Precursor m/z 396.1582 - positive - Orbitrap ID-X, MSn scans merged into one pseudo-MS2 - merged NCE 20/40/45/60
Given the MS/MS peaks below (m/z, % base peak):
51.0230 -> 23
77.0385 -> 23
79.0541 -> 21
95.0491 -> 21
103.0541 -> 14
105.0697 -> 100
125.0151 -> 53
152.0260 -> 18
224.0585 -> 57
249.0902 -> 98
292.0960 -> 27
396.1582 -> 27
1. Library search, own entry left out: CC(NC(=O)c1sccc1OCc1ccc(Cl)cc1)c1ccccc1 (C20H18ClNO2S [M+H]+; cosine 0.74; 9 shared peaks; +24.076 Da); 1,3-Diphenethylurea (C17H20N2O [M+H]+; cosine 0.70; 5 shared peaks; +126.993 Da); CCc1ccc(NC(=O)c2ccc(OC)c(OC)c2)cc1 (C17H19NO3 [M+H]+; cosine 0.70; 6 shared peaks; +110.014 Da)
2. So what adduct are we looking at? [M+H]+
3. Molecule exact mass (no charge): 395.1513
4. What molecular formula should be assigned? C21H22ClN5O
5. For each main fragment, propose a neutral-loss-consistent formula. 292.0960 C13H15ClN5O+; 249.0902 C12H14ClN4+; 125.0151 C7H6Cl+; 105.0697 C8H9+; 103.0541 C8H7+; 79.0541 C6H7+; 77.0385 C6H5+
6. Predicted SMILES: CC(NC(=O)N1CCn2c(Cc3ccccc3Cl)nnc2C1)c1ccccc1
